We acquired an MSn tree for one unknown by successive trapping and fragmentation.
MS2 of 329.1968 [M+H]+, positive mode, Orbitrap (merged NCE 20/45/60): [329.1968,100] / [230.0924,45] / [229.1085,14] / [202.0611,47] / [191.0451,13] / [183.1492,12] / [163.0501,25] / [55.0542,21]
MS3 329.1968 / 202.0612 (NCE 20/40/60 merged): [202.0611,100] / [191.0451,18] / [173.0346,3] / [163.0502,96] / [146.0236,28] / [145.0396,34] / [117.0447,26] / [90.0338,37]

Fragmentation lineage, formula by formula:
C18H25N4O2+, minus C8H17N gives C10H8N3O2+
Determine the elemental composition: C18H24N4O2
Inferred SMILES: c1cccc2c(=O)nc(C(=O)NCCCNC3CCCCC3)[nH]c12
Name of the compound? N-[3-(cyclohexylamino)propyl]-4-oxo-3,4-dihydroquinazoline-2-carboxamide
